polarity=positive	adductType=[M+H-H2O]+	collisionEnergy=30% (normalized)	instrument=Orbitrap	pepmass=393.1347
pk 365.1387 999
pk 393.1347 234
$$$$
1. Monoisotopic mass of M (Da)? 410.1366
2. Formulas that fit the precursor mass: C22H20F2N4S (+0.8 ppm), C15H24ClFN4O6 (+2.8 ppm), C23H22O7 (+3.5 ppm), C11H28FN4O7PS (-5.0 ppm); 94 CHNOPSFCl formulas within 5 ppm
3. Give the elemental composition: C23H22O7
4. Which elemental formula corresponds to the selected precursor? C23H21O6+
5. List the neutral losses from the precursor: CO (carbon monoxide) to 365.1387
6. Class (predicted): Phenylpropanoids and polyketides > Isoflavonoids > Rotenoids
7. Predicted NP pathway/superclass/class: Shikimates and Phenylpropanoids; Isoflavonoids; Rotenoids
8. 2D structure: COc1cc2c(cc1OC)C1(O)C(=O)c3ccc4c(c3OC1CO2)C=CC(C)(C)O4
9. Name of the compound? Tephrosin
10. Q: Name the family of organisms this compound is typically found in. Fabaceae
